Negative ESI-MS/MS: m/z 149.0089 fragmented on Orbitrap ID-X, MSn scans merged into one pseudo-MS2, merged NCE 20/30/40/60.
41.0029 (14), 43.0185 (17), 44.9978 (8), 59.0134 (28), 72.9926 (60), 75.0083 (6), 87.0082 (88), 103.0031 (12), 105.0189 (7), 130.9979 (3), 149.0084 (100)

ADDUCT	[M-H]-
FORMULA	C4H6O6
FRAGMENTS	87.0082 C3H3O3-, 72.9926 C2HO3-, 59.0134 C2H3O2-
CLASS	Organooxygen compounds / Carbohydrates and carbohydrate conjugates
SMILES	O=C(O)C(O)C(O)C(=O)O
NAME	Tartaric acid
REPORTED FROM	Punica granatum, Vitis vinifera, among others
